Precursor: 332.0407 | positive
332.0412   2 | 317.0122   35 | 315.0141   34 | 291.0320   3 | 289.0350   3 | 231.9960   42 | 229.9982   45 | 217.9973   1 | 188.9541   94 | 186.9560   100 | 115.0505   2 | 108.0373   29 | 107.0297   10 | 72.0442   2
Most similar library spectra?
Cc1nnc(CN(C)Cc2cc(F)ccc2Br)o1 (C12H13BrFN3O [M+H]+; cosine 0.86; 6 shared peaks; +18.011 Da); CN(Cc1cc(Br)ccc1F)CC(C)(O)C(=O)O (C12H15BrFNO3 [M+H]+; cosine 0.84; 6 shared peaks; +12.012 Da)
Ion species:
[M+H]+
Which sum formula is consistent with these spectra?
C12H15BrFN3O2
Fragmentation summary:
315.0141 C12H13BrFN2O2+; 229.9982 C9H10BrFN+; 186.9560 C7H5BrF+
Structural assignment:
CN(CCC(=O)NC(N)=O)Cc1cc(Br)ccc1F
Exam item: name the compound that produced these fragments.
(3-{[(5-bromo-2-fluorophenyl)methyl](methyl)amino}propanoyl)urea
Instrument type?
Bruker timsTOF Pro 2
CE:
20/40/60 eV combined
CCS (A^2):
164.3
